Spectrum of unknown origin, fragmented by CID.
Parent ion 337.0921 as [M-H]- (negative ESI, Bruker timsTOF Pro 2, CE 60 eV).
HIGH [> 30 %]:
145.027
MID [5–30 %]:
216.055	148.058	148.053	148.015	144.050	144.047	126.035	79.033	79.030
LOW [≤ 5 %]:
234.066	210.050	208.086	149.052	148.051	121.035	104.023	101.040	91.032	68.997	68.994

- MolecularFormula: C15H13F3N4O2
- Canonical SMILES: CC(NC(=O)c1nccnc1C(N)=O)c1ccccc1C(F)(F)F
